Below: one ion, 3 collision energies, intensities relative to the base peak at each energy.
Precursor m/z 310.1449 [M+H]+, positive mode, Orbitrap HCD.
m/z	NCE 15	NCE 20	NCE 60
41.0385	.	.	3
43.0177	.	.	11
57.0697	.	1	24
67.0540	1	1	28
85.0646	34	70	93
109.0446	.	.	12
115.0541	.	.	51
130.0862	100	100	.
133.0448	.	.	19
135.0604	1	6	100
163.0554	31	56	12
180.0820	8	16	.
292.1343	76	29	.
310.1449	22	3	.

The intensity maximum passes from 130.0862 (C6H12NO2+) at low energy to 135.0604 (C9H8F+) at high energy.
{"formula": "C16H20FNO4", "smiles": "O=C(O)C(CNC(=O)C1CCCCO1)Cc1cccc(F)c1", "name": "2-[(3-fluorophenyl)methyl]-3-[(oxan-2-yl)formamido]propanoic acid"}
